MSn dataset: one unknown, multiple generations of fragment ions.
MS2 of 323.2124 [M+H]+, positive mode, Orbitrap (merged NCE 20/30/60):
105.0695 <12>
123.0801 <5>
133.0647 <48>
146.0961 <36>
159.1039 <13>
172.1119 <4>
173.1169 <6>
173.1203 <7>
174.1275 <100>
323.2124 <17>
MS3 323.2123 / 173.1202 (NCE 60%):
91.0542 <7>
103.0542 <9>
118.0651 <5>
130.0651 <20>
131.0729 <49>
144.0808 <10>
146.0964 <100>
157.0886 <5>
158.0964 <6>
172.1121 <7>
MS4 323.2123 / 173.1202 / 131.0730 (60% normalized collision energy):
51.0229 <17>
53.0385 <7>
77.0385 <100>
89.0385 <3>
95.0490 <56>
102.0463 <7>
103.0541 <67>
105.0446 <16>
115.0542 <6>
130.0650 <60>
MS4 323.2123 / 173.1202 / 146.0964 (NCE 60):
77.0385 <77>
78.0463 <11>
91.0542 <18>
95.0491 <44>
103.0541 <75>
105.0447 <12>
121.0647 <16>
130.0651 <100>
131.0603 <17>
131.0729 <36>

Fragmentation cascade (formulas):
C21H27N2O+, minus C9H12NO gives C12H15N+, minus C3H6 gives C9H9N+
C21H27N2O+, minus C9H12NO gives C12H15N+, minus C2H3 gives C10H12N+
Question: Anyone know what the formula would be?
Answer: C21H26N2O
Question: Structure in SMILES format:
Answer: Cc1ccc(C(=O)NCCc2ccc3c(c2)CCCN3C)cc1C
